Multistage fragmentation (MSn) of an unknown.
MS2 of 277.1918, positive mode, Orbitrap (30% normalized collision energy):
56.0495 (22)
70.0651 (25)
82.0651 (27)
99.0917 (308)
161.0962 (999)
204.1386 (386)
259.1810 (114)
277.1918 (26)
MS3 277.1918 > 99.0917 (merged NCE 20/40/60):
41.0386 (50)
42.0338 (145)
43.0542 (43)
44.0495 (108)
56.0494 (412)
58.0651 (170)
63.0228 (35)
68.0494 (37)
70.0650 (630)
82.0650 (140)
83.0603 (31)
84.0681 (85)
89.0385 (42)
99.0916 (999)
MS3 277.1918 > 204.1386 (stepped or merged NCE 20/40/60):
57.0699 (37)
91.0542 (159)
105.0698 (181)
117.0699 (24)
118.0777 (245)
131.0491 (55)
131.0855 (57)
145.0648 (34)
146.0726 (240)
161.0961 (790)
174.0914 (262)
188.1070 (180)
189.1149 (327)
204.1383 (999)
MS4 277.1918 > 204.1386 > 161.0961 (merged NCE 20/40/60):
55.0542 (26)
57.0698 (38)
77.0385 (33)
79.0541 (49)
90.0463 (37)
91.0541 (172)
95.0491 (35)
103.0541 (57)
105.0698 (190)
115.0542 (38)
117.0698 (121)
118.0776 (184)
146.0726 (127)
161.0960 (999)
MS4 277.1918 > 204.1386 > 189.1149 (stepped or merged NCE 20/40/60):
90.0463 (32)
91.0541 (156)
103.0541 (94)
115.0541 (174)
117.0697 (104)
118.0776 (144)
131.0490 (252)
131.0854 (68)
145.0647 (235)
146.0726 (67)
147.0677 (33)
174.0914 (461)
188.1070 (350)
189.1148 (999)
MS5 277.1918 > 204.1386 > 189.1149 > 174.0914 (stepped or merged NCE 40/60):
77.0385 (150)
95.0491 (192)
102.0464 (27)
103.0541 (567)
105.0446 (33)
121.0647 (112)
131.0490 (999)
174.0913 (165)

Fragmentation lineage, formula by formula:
C16H25N2O2+ -(C11H14O2)-> C5H11N2+
C16H25N2O2+ -(C3H7NO)-> C13H18NO+ -(C2H5N)-> C11H13O+
C16H25N2O2+ -(C3H7NO)-> C13H18NO+ -(CH3)-> C12H15NO+ -(CH3)-> C11H12NO+
State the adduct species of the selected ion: [M+H]+. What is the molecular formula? C16H24N2O2. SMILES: CC(C)(C)c1ccc(C(=O)N2CCNCC(O)C2)cc1.
